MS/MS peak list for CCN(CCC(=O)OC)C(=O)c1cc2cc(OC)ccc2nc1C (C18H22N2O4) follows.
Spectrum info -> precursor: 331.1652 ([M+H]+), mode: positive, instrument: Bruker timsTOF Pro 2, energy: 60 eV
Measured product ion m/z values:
115.055  32 | 129.058  97 "C9H7N+" | 131.074  36 "C9H9N+" | 141.058  19 "C10H7N+" | 145.065  26 | 157.053  81 "C10H7NO+" | 159.069  31 "C10H9NO+" | 172.076  100 "C11H10NO+"
